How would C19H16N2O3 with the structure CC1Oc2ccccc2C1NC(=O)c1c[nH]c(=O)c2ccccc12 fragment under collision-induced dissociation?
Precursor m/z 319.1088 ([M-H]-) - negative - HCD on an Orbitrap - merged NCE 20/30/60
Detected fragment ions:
strong (>30%): 169.0400 [C10H5N2O-] 319.1084 [C19H15N2O3-] 144.0449 [C9H6NO-]
medium (5-30%): 93.0340 [C6H5O-] 121.0653 [C8H9O-] 148.0763 [C9H10NO-] 276.1025
weak (<5%): 41.9981 [CNO-] 187.0507 [C10H7N2O2-]
